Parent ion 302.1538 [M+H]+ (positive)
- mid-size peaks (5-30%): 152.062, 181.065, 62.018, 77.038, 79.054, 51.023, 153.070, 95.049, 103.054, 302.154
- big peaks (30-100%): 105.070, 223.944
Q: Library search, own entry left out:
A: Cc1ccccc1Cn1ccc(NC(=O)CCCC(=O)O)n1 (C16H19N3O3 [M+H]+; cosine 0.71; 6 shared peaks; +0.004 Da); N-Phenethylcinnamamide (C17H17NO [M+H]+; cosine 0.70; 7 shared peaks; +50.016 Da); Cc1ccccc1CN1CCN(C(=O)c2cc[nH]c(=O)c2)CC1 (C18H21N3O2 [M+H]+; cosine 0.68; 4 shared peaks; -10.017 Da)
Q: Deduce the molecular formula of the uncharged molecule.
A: C21H19NO
Q: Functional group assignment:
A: amide, benzene ring
Q: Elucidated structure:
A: c1cc(C)ccc1CNC(=O)c1ccc(-c2ccccc2)cc1
Q: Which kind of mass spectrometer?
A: Orbitrap ID-X, MSn scans merged into one pseudo-MS2
Q: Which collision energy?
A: NCE 20/30/40/60 merged
